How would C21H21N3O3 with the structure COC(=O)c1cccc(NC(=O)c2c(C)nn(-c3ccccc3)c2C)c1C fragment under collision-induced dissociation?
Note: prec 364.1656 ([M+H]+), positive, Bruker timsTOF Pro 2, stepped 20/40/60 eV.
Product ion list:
77.039 4
91.055 3
103.055 3
104.051 3
117.058 7
118.065 7
128.057 2
130.066 9
132.077 3
133.077 3
156.070 3
173.108 16
199.087 100
332.140 12
364.166 70
